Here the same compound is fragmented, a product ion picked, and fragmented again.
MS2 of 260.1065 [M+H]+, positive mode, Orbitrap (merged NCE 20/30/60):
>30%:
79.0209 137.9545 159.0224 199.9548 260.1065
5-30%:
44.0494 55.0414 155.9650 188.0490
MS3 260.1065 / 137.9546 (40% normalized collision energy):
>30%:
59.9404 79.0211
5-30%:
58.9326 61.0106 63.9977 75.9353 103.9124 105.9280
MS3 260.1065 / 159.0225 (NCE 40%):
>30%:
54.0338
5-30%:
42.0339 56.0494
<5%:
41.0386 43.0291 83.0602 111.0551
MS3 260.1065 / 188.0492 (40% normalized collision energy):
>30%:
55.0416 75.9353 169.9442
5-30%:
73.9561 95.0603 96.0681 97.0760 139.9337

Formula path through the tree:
C10H18N3O3S+, minus C5H11NO gives C5H7N2O2S+
C10H18N3O3S+, minus C4H8O gives C6H10N3O2S+
Determine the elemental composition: C10H17N3O3S. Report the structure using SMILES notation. C1(OCC)CN(S(=O)(=O)c2c(C)cnn2C)C1.
